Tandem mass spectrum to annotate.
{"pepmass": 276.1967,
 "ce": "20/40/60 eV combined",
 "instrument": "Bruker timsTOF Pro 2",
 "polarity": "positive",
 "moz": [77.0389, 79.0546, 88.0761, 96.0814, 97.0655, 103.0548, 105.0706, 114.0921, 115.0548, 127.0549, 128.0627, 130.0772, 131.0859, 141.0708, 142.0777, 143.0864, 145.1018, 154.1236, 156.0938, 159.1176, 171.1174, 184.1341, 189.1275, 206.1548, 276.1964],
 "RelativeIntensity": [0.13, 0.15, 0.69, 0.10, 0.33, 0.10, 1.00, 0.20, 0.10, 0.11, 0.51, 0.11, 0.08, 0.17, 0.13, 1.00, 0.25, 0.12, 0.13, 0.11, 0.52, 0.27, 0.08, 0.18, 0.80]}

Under [M+H]+, neutral M equals 276.1967 - 1.0073 = 275.1894 Da.
There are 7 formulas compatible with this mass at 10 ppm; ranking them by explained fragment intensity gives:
C17H25NO2 +3.3 ppm, 94%
C10H22FN7O +8.9 ppm, 71%
C14H26FNO3 -0.9 ppm, 26%
C14H29NO2S -9.0 ppm, 26%
m/z 184.1341 is explained by C17H25NO2 as C10H18NO2+; no subformula of C10H22FN7O matches it.
Best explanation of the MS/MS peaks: C17H25NO2 (+3.3 ppm, RDBE 6).
Formulas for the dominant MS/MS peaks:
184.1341 C10H18NO2+, loss of C7H8
171.1174 C13H15+, loss of C4H11NO2
145.1018 C11H13+, loss of C6H13NO2
143.0864 C11H11+, loss of C6H15NO2
128.0627 C10H8+, loss of C7H18NO2
114.0921 C6H12NO+, loss of C11H14O
105.0706 C8H9+, loss of C9H17NO2
97.0655 C6H9O+, loss of C11H17NO
88.0761 C4H10NO+, loss of C13H16O
Q: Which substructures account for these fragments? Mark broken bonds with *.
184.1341 *C1(CNC(=O)C(C)C)CCOCC1
114.0921 *NCC1(*)CCOCC1
97.0655 *CC1(*)CCOCC1
88.0761 *NC(=O)C(C)C
The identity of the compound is Cc1ccccc1C1(CNC(=O)C(C)C)CCOCC1, formula C17H25NO2.
